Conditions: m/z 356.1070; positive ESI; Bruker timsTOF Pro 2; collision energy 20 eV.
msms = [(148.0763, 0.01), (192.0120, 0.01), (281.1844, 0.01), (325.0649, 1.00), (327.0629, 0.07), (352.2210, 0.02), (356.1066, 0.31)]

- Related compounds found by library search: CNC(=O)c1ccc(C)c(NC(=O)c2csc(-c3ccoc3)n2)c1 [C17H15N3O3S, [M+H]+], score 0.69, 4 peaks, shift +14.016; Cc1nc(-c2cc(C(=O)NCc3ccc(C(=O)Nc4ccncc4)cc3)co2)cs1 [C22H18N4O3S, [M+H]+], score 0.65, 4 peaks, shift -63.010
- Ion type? [M+H]+
- Provide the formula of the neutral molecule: C18H17N3O3S
- What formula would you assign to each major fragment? 325.0649 C17H13N2O3S+
- Loss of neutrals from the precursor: CH5N (methylamine) to 325.0649
- Please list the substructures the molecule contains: amide; benzene ring; furan; thiazole
- Best-matching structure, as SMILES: CNC(=O)c1cccc(CNC(=O)c2coc(-c3csc(C)n3)c2)c1
- Annotated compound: 5-(2-methyl-1,3-thiazol-4-yl)-N-{[3-(methylcarbamoyl)phenyl]methyl}furan-3-carboxamide
